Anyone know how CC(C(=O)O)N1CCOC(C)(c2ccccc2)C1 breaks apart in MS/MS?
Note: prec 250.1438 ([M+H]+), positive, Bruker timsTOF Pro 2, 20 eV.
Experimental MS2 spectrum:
146.0973=13.9
160.1126=2.2
177.1154=66.2
204.1389=5.4
250.1442=100.0
Ion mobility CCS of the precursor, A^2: 154.1
